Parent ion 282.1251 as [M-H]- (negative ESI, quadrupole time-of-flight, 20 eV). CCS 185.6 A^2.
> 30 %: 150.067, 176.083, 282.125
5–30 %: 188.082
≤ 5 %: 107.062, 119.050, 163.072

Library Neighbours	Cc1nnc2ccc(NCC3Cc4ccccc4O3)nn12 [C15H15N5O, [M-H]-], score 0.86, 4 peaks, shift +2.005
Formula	C16H17N3O2
Rdbe	10
Smiles	O=C(NCC1Cc2ccccc2O1)c1cc(C2CC2)[nH]n1
